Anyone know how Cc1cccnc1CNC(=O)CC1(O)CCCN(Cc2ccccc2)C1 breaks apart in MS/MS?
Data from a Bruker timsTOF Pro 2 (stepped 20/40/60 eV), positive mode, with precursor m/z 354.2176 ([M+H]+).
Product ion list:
weak:
229.135; 123.069
medium:
214.124; 232.134; 106.066; 123.092
strong:
354.218; 91.055; 186.129; 336.208
